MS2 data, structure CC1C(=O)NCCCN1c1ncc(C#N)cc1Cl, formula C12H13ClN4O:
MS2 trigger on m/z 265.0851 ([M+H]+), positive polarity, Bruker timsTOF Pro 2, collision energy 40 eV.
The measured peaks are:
103.029(2) = C6H3N2+ | 130.041(3) | 136.990(3) = C6H2ClN2+ | 139.006(3) = C6H4ClN2+ | 153.022(2) = C7H6ClN2+ | 166.017(100) = C7H5ClN3+ | 180.033(10) = C8H7ClN3+ | 194.048(19) = C9H9ClN3+ | 208.027(13) = C9H7ClN3O+
